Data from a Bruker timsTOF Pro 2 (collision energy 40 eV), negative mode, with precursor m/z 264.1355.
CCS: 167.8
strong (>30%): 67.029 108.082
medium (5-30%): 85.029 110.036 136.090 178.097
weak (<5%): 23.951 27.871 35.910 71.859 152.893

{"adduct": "[M-H]-", "precursor_ion": "C13H18N3O3-", "formula": "C13H19N3O3", "smiles": "CC(CNC(=O)c1ccnn1C1CCCC1)C(=O)O"}
